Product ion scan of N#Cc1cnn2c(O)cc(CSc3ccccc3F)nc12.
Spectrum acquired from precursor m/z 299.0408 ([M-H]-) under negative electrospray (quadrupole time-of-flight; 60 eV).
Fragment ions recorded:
30-100%:
90.010 103.018 116.026 [C6H2N3-] 117.024 133.016 143.037 [C7H3N4-] 144.021 [C7H2N3O-] 171.032 [C8H3N4O-]
Collision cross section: 163.6
